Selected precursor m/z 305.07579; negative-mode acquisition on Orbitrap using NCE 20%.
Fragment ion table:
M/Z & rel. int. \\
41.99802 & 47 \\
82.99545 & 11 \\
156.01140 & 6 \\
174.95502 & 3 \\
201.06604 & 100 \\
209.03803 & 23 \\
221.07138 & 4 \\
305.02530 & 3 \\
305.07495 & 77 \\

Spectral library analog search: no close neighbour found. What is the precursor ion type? [M-H]-. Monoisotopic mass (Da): 306.0838. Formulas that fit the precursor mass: C7H19FN4O4S2 (-0.4 ppm), C15H15FN2O2S (-2.5 ppm), C15H12F6 (-4.1 ppm); 31 CHNOPSFCl formulas within 5 ppm. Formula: C15H15FN2O2S. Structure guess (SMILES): O=C(NCCCNC(=O)c1ccccc1F)c1cccs1. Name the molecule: N-(3-{[(2-fluorophenyl)carbonyl]amino}propyl)thiophene-2-carboxamide.
